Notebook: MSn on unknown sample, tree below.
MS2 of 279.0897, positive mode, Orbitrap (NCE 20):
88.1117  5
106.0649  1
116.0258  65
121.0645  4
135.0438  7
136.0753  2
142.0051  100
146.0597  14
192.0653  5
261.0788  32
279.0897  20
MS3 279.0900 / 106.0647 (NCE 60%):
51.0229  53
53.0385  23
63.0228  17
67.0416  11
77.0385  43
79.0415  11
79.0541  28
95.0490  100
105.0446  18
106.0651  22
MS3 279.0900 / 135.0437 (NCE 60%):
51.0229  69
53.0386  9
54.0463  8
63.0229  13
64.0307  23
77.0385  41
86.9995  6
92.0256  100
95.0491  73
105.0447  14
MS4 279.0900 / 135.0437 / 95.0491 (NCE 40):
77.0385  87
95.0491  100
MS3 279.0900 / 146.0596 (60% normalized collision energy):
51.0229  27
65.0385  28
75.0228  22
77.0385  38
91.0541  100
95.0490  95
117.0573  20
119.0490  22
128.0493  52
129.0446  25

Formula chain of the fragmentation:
C14H16ClN2O2+, minus C7H8ClNO2 gives C7H8N+
C14H16ClN2O2+, minus C5H8ClNO gives C9H8NO+
The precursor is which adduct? [M+H]+
Provide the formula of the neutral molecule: C14H15ClN2O2
What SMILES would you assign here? Cn1cc(Cl)cc1C(=O)Nc1ccc(CCO)cc1
